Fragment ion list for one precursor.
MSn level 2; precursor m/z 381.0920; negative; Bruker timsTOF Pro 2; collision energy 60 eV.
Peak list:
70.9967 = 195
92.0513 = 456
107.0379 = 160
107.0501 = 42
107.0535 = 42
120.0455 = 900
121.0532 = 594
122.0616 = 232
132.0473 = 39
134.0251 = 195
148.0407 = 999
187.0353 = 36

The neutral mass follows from [M-H]- as 381.0920 + 1.0073 = 382.0993 Da.
formula_candidates=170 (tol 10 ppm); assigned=C20H18N2O4S; error=+1.4 ppm; rdbe=13
Reading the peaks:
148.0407 C8H6NO2-, loss of C12H11NO2S
134.0251 C7H4NO2-, loss of C13H13NO2S
122.0616 C7H8NO-, loss of C13H9NO3S
121.0532 C7H7NO-, loss of C13H10NO3S
120.0455 C7H6NO-, loss of C13H11NO3S
107.0501 C7H7O-, loss of C13H10N2O3S
92.0513 C6H6N-, loss of C14H11NO4S
The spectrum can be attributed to 2-{3-methyl-4-[2-(2-phenyl-1,3-thiazol-4-yl)acetamido]phenoxy}acetic acid, C20H18N2O4S, Cc1cc(OCC(=O)O)ccc1NC(=O)Cc1csc(-c2ccccc2)n1.
